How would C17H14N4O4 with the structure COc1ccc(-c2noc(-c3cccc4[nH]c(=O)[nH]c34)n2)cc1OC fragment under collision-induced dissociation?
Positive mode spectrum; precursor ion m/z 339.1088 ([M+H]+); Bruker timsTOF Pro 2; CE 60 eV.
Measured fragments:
s (>30%) | 105.045
m (5-30%) | 78.035	133.040	161.035
w (<5%) | 106.029	161.048	194.070
Collision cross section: 179.9
